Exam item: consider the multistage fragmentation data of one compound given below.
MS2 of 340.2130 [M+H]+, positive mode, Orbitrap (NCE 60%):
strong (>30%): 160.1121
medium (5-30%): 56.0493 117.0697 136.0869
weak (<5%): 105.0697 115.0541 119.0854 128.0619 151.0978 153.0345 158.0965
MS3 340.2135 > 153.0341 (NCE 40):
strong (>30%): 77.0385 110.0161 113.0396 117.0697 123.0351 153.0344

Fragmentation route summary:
C19H26N5O+ -(C8H21N5)-> C11H5O+
{"formula": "C19H25N5O", "smiles": "n1c(C)nc2n1CCCC2NC(=O)C(C)N1CCc2ccccc2C1"}
